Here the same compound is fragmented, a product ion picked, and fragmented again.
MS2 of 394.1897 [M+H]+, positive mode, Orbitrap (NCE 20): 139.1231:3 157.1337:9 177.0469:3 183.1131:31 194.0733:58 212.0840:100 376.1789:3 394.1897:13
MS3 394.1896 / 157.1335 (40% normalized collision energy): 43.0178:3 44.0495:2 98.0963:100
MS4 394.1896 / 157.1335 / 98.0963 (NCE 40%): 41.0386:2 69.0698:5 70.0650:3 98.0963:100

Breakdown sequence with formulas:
C20H29ClN3O3+, minus C12H12ClNO2 gives C8H17N2O+, minus C2H5NO gives C6H12N+
Formula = C20H28ClN3O3
Smiles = CC(=O)N1CCC(CNC(=O)N2CCC(O)(Cc3cccc(Cl)c3)C2)CC1
